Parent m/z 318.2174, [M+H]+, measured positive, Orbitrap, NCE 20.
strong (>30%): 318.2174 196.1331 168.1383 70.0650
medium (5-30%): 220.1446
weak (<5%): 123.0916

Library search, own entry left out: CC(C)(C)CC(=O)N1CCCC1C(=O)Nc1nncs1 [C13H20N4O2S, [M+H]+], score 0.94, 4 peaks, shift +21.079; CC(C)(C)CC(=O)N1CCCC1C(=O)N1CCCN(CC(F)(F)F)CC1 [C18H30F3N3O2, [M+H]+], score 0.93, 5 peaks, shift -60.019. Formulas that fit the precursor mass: C8H25F2N9O2 (+0.6 ppm), C18H27N3O2 (-0.6 ppm), C13H28ClN7 (+2.1 ppm), C13H27F4N3O (+3.5 ppm), C15H28FN3O3 (-4.2 ppm); 7 CHNOPSFCl formulas within 5 ppm. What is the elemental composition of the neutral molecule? C18H27N3O2. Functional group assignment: amide, pyridine, pyrrolidine. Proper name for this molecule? 1-(3,3-dimethylbutanoyl)-N-(3-ethylpyridin-2-yl)pyrrolidine-2-carboxamide. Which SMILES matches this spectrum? C1(C(=O)Nc2ncccc2CC)CCCN1C(=O)CC(C)(C)C.
